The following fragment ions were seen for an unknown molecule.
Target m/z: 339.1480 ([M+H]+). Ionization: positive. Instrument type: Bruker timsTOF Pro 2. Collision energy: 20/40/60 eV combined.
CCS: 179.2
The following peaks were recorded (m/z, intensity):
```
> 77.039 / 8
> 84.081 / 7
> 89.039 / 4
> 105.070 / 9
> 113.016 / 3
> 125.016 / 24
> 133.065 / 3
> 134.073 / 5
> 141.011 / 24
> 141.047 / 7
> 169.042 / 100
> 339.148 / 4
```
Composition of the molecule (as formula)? C17H23ClN2O3. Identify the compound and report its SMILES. O(CC)c1cc(Cl)ccc1CNC(=O)C1(C)CCN(C(C)=O)C1.
